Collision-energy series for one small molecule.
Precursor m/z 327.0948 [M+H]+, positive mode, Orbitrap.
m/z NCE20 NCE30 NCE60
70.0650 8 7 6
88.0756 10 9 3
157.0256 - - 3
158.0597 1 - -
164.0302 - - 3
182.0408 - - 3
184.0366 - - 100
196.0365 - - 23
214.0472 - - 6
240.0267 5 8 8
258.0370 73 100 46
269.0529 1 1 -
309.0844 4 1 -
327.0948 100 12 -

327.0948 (C15H14F3N2O3+) dominates at low energy and 184.0366 (C9H5F3N+) at high energy.
Q: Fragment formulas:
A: 196.0365 C10H5F3N+; 184.0366 C9H5F3N+; 88.0756 C4H10NO+
Q: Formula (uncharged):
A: C15H13F3N2O3
Q: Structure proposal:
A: CC1(O)CN(C(=O)c2cc3ccc(C(F)(F)F)cc3[nH]c2=O)C1
